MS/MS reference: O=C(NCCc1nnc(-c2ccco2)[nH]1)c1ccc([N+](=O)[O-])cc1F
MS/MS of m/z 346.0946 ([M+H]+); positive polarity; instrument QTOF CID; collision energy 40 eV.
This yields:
large (>30%) | 134.072 162.067 [C8H8N3O+]
medium (5-30%) | 110.018 122.017 138.012 168.010 [C7H3FNO3+]
small (<5%) | 81.046
